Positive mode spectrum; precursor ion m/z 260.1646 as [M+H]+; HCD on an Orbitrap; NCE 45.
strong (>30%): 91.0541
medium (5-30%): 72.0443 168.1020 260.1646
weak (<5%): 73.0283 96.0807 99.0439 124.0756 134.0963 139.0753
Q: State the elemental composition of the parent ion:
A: C16H22NO2+
Q: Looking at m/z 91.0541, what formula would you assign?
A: C7H7+
Q: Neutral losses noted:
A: C7H8 (toluene) to 168.1020
Q: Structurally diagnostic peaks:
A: 91.0541 = benzyl/tropylium
Q: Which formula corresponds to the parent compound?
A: C16H21NO2
Q: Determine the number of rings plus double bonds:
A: 7
Q: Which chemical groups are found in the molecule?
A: tertiary amine; benzene ring; piperidine
Q: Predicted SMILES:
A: c1ccc(CN2CC3CCC(C2)C32OCCO2)cc1
